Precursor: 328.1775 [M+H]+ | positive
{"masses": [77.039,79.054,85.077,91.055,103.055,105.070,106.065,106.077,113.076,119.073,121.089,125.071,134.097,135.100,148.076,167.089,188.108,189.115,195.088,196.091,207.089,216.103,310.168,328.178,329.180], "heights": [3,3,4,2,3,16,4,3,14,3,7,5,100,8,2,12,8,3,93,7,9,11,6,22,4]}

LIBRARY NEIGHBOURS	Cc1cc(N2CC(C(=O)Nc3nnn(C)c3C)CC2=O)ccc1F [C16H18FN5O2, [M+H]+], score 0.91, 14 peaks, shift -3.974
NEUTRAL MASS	327.1695
FORMULA	C17H21N5O2
GROUPS	amide; lactam; benzene ring
SMILES	Cc1cccc(N2CC(C(=O)Nc3nnn(C)c3C)CC2=O)c1C
INSTRUMENT	Bruker timsTOF Pro 2
COLLISION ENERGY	stepped 20/40/60 eV
CCS	180.7
